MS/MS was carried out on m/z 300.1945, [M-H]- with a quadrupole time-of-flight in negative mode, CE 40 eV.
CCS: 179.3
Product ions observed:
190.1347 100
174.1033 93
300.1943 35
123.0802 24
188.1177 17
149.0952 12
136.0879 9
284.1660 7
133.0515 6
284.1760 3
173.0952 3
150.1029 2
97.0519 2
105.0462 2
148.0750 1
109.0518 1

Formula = C15H23N7
Rdbe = 8
Groups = aniline nitrogen, pyrrolidine
Smiles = CC(C)c1n[nH]c(C2CN(c3ncnn3C)CC2C2CC2)n1
